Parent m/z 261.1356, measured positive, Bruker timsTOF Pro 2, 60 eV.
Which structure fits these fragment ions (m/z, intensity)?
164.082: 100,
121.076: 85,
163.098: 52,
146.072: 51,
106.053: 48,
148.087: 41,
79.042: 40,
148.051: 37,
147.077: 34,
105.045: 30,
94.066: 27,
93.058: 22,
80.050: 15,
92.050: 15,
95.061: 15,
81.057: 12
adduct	[M+H]+
formula	C13H16N4O2
smiles	CN(C)c1ccnc(-c2noc(C3CC(O)C3)n2)c1
